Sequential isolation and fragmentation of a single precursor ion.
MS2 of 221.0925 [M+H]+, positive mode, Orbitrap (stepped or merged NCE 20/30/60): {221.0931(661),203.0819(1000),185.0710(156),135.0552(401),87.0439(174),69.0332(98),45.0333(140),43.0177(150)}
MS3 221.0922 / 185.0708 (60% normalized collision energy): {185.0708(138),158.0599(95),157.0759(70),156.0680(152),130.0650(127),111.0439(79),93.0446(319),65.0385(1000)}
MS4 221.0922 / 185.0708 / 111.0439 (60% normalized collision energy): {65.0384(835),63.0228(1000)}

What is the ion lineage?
C11H13N2O3+, minus H4O2 gives C11H9N2O+
formula: C11H12N2O3
smiles: O=C(O)CCCNc1nc2ccccc2o1
name: 4-[(1,3-benzoxazol-2-yl)amino]butanoic acid
